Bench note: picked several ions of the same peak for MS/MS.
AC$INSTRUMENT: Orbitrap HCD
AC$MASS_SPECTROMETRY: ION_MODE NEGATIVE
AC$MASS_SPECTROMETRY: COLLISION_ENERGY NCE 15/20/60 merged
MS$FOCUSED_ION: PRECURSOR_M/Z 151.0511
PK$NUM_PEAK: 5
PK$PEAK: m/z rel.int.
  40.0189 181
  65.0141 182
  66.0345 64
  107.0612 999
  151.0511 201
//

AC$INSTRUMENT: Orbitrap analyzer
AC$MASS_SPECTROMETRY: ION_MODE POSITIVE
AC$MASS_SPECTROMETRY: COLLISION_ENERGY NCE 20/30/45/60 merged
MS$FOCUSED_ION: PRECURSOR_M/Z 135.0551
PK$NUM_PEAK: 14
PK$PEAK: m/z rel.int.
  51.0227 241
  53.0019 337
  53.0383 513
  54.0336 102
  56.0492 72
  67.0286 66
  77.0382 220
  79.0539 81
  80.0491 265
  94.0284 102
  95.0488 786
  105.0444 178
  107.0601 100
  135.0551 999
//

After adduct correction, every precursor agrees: 152.0584 from 151.0511 as [M-H]-, 152.0584 from 135.0551 as [M+H-H2O]+.
Formula	C7H8N2O2
Fragments	from the [M-H]- precursor, 107.0612 C6H7N2-, 65.0141 C3HN2-
Smiles	n1[nH]c(C2CC2)cc1C(=O)O
